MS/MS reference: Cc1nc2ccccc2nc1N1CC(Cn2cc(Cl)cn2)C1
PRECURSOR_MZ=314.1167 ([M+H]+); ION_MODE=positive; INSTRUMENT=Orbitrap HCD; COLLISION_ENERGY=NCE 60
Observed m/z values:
115.0057 11 C4H4ClN2+
130.0400 4
143.0603 100 C9H7N2+
145.0760 22 C9H9N2+
155.0369 9 C7H8ClN2+
172.0869 77 C10H10N3+
185.1072 4
212.1185 41 C13H14N3+
